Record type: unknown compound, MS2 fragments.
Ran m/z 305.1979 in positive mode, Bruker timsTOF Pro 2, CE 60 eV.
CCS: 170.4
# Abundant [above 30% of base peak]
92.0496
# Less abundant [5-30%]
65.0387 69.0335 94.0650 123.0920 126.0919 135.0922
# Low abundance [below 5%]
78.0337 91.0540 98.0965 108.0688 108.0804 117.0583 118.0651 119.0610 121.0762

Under [M+H]+, neutral M equals 305.1979 - 1.0073 = 304.1906 Da.
Mass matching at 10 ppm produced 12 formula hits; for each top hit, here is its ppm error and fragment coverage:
C9H24N10S 0.0 ppm, 95%
C13H25FN4O3 -1.5 ppm, 30%
C16H24N4O2 +2.3 ppm, 100%
C9H21FN10O +7.4 ppm, 96%
C11H22F2N8 -9.6 ppm, 96%
Most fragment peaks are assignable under C16H24N4O2, so it is kept (+2.3 ppm, RDBE 7).
Major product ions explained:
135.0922 C8H11N2+, loss of C8H14N2O2
126.0919 C7H12NO+, loss of C9H13N3O
123.0920 C7H11N2+, loss of C9H14N2O2
94.0650 C6H8N+, loss of C10H17N3O2
92.0496 C6H6N+, loss of C10H19N3O2
69.0335 C4H5O+, loss of C12H20N4O
65.0387 C5H5+, loss of C11H20N4O2
Substructure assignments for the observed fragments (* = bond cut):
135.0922 *Cc1cccnc1N(C)C
126.0919 *C(CC)N1CCCC1=O
123.0920 *c1cccnc1N(C)C
94.0650 *Cc1cccnc1*
The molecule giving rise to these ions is CCC(C(=O)NCc1cccnc1N(C)C)N1CCCC1=O (C16H24N4O2).
